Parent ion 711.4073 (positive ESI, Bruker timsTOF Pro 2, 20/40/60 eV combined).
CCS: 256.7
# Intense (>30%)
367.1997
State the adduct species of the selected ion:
[2M+Na]+
Molecular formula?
C20H28N2O3
Formula, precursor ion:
C40H56N4NaO6+
